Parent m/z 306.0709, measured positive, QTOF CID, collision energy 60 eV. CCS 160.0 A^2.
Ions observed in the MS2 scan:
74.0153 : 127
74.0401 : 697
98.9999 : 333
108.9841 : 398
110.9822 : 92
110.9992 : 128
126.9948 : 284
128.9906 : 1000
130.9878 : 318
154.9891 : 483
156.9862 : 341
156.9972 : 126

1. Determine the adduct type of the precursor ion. [M+H]+
2. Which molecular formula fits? C13H14ClF2NO3
3. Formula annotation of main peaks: 154.9891 C7H4ClO2+; 128.9906 C6H3ClF+; 126.9948 C6H4ClO+; 110.9992 C6H4Cl+; 108.9841 C6H2Cl+; 98.9999 C5H4Cl+; 74.0153 C6H2+
4. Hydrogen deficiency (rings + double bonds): 6
5. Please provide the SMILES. CC1COCCN1C(=O)c1cc(Cl)ccc1OC(F)F
